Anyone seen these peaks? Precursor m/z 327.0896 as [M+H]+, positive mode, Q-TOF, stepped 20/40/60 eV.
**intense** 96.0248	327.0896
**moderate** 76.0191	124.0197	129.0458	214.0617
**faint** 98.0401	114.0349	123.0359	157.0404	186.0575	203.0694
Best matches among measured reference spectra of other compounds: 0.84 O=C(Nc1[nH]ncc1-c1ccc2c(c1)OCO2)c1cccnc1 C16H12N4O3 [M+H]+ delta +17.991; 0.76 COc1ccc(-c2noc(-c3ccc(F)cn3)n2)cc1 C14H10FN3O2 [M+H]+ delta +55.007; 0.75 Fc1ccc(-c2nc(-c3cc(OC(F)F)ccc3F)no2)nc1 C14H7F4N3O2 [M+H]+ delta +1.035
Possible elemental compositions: C10H17Cl2FN6O (-0.5 ppm), C16H11FN4O3 (+2.5 ppm), C15H16ClFN2O3 (-3.1 ppm), C16H19FO2S2 (+3.9 ppm), C11H17F3N4S2 (-7.2 ppm); 81 CHNOPSFCl formulas within 10 ppm
Based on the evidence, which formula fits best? C16H11FN4O3
Tentative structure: O=C(Nc1[nH]ncc1-c1ccc2c(c1)OCO2)c1cncc(F)c1
